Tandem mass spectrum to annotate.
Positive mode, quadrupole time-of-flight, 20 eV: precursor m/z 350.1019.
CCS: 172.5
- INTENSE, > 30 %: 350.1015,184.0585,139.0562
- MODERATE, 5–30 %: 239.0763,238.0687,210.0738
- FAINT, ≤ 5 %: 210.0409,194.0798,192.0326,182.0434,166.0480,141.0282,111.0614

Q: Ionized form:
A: [M+H]+
Q: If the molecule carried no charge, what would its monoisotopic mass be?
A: 349.0937
Q: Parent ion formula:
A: C15H16F4NO4+
Q: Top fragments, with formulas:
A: 239.0763 C9H12F3NO3+; 238.0687 C9H11F3NO3+; 184.0585 C6H9F3NO2+
Q: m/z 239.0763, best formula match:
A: C9H12F3NO3+
Q: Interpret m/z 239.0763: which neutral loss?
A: C6H4FO
Q: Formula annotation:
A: C15H15F4NO4
Q: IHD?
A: 7
Q: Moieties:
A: carboxylic acid, amide, benzene ring, pyrrolidine, trifluoromethyl, aryl fluoride
Q: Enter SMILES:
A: CC(Oc1cccc(F)c1)C(=O)N1CCC(C(=O)O)(C(F)(F)F)C1
